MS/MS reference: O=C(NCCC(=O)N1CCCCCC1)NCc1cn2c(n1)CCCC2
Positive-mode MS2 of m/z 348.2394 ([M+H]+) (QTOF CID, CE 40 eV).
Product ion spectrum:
<peaks>
m=100.113 i=22 [C6H14N+]
m=135.093 i=999 [C8H11N2+]
m=154.123 i=70 [C9H16NO+]
m=178.098 i=163 [C9H12N3O+]
m=197.129 i=53 [C10H17N2O2+]
</peaks>
CCS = 188.8
